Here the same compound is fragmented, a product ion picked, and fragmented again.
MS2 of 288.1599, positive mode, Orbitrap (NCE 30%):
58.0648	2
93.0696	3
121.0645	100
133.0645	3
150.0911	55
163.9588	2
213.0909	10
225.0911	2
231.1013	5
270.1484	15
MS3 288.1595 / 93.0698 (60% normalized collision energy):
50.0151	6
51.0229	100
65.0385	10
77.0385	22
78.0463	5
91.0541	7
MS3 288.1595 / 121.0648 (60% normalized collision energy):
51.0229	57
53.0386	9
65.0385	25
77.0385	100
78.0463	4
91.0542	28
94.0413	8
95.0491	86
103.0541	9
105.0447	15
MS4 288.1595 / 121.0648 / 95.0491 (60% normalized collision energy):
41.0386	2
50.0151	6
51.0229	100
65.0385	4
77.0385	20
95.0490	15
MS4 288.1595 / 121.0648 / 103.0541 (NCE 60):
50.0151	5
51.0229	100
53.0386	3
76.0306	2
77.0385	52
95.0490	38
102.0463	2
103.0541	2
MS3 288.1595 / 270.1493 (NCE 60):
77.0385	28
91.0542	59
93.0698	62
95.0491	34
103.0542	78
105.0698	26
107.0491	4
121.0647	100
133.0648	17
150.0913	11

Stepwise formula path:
C17H22NO3+, minus C10H13NO3 gives C7H9+
C17H22NO3+, minus C9H13NO2 gives C8H9O+, minus C2H2 gives C6H7O+
C17H22NO3+, minus C9H13NO2 gives C8H9O+, minus H2O gives C8H7+
C17H22NO3+, minus H2O gives C17H20NO2+
Q: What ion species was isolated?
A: [M+H]+
Q: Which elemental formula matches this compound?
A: C17H21NO3
Q: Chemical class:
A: Phenethylamines
Q: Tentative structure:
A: CC(NCCc1ccc(O)cc1)C(O)c1ccc(O)cc1
Q: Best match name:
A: ritodrine
